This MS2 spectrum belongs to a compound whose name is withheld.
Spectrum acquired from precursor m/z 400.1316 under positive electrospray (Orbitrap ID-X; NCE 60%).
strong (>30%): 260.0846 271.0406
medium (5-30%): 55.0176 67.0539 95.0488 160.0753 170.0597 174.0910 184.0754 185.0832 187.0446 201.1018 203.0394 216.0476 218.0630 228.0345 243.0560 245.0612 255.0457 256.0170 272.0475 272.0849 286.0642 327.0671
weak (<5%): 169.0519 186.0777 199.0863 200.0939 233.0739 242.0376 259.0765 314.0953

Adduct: [M+H]+
Formula: C20H21N3O4S
Smiles: s1cc(-c2c(C)[nH]c3ccc(OC)cc23)nc1NC(=O)C1CC(=O)OC1(C)C
